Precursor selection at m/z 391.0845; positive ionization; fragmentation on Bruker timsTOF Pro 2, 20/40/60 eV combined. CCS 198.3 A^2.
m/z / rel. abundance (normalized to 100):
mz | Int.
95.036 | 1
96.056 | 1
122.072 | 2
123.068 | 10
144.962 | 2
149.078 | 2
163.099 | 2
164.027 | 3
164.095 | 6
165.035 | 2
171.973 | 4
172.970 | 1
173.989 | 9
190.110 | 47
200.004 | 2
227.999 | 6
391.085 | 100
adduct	[M+H]+
formula	C17H16Cl2N6O
smiles	CCc1cc(NC2CCN(c3ccc(Cl)c(Cl)c3)C2=O)n2ncnc2n1
